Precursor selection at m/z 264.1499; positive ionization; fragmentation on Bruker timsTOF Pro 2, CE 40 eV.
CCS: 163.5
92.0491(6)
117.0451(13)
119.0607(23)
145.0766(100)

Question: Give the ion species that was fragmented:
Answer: [M+H-CH3OH]+
Question: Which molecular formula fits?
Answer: C18H21N3O
Question: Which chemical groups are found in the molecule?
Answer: methoxy, aniline nitrogen, benzene ring, pyridine, imidazole
Question: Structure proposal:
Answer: COC(C)c1cccc(NCc2cn3c(C)cccc3n2)c1
